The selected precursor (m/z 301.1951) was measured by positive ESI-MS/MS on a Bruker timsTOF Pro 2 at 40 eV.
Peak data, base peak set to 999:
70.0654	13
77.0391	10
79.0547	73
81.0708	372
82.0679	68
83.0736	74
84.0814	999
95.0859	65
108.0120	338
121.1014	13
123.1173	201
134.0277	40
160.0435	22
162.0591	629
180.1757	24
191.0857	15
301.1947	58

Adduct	[M+H]+
Formula	C15H28N2O2S
Smiles	CC1=CCCC(C)C1CNC1CCN(S(C)(=O)=O)CC1
